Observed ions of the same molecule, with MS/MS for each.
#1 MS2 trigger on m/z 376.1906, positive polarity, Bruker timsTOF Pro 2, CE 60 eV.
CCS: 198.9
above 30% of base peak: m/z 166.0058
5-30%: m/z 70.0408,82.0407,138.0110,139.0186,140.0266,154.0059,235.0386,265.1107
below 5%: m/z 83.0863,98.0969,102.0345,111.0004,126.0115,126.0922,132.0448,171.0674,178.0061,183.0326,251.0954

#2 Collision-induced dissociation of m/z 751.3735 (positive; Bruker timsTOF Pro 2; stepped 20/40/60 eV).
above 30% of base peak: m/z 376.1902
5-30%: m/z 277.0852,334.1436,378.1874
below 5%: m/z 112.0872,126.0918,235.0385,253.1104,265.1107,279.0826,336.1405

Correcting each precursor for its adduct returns 375.1833 from 376.1906 as [M+H]+, 375.1831 from 751.3735 as [2M+H]+.
{"formula": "C19H26ClN5O", "fragments": "from the [2M+H]+ precursor, 376.1902 C19H27ClN5O+; 334.1436 C16H21ClN5O+; 277.0852 C13H14ClN4O+; 265.1107 C14H18ClN2O+; 235.0385 C10H8ClN4O+", "smiles": "CC1CCCCN1C(=O)c1ccc(NCc2ncnn2C(C)C)cc1Cl", "name": "3-chloro-4-(2-methylpiperidine-1-carbonyl)-N-{[1-(propan-2-yl)-1H-1,2,4-triazol-5-yl]methyl}aniline"}
